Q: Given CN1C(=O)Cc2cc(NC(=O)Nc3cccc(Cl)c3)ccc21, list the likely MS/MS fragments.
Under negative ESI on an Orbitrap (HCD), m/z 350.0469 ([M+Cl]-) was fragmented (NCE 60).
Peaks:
<peaks>
41.9980|3.0 CNO-
126.0108|91.7
146.0477|45.9
161.0711|42.4
172.0269|10.1
187.0503|100.0
</peaks>
